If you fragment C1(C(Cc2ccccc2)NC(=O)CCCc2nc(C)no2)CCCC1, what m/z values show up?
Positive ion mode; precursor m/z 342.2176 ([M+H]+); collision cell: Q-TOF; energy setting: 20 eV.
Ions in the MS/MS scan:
153.0665:100.0 <C7H9N2O2+>
342.2182:95.3 <C20H28N3O2+>
170.0932:20.2 <C7H12N3O2+>
91.0556:18.2 <C7H7+>
173.1332:11.7 <C13H17+>
190.1599:9.5 <C13H20N+>
105.0710:7.4 <C8H9+>
95.0866:3.9 <C7H11+>
152.0827:3.7 <C7H10N3O+>
81.0712:2.0 <C6H9+>
